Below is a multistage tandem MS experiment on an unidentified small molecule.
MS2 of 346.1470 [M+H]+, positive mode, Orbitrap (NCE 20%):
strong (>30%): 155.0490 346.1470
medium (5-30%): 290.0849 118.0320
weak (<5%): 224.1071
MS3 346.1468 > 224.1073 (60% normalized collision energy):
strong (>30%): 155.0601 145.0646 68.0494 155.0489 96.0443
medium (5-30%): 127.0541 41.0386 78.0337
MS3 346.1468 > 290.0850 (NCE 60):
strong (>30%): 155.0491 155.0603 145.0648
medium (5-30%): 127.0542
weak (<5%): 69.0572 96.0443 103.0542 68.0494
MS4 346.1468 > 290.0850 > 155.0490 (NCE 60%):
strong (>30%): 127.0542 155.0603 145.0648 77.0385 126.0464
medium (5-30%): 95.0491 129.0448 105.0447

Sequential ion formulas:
C19H24NO3S+ -(C4H10O2S)-> C15H14NO+
C19H24NO3S+ -(C4H8)-> C15H16NO3S+ -(C4H9NO2S)-> C11H7O+
{"formula": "C19H23NO3S", "smiles": "CC(C)(C)S(=O)(=O)C1CCN(C(=O)c2ccc3ccccc3c2)C1"}
